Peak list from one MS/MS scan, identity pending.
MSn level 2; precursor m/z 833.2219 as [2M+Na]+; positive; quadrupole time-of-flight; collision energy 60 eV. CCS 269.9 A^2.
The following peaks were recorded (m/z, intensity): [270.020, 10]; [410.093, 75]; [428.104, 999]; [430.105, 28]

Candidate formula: C22H19N3O3S. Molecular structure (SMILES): O=C(Nc1ccccc1N1CCCC1=O)c1cccc(NC(=O)c2cccs2)c1.
